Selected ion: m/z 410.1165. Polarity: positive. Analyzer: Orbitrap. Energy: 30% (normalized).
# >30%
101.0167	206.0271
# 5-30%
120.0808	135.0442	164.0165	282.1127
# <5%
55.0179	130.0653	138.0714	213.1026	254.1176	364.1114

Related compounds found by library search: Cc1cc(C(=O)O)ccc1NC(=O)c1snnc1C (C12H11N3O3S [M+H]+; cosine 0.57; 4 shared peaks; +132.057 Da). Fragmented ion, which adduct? [M+H]+. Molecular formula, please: C21H19N3O4S. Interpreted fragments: 206.0271 C10H8NO2S+; 164.0165 C8H6NOS+. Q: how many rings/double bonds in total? 14.
